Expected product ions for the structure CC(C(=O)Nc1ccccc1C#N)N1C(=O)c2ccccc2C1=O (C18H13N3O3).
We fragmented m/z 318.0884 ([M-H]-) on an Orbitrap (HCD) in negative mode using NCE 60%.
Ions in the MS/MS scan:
[41.9980,2%]; [117.0452,36%]; [146.0239,100%]; [159.0317,10%]
